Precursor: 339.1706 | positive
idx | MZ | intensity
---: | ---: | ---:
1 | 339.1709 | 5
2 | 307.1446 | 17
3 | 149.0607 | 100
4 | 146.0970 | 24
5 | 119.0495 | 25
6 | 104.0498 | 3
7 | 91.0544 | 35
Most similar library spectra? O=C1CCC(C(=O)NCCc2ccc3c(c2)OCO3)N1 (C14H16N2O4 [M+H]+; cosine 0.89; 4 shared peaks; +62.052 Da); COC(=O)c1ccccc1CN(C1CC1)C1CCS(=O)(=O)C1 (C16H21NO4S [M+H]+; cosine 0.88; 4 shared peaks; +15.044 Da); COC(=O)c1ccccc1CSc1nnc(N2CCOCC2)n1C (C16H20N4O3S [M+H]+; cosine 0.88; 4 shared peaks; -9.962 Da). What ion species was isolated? [M+H]+. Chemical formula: C20H22N2O3. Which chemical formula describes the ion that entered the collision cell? C20H23N2O3+. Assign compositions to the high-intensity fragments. 149.0607 C9H9O2+; 119.0495 C8H7O+; 91.0544 C7H7+. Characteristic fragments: 91.0544 = benzyl/tropylium. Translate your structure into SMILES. COCc1ccccc1C(=O)NC1CCCN(c2ccccc2)C1=O. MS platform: Bruker timsTOF Pro 2. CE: 20/40/60 eV combined. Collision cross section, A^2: 180.0.
